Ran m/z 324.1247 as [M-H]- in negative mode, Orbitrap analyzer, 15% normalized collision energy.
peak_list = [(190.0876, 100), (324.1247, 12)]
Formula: C19H19NO4
Precursor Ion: C19H18NO4-
Fragments: 190.0876 C11H12NO2-
Rdbe: 11
Smiles: Cc1cccc(CC(=O)NCC(O)c2ccc(-c3ccco3)o2)c1
